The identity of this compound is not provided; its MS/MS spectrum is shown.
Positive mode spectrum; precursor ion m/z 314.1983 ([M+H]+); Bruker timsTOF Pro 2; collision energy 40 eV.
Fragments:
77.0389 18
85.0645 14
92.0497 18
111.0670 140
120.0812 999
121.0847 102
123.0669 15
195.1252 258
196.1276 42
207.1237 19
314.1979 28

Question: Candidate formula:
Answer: C17H23N5O
Question: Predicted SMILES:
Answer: Cc1ccc(CCNc2nccc(NC3CCCOC3)n2)cn1
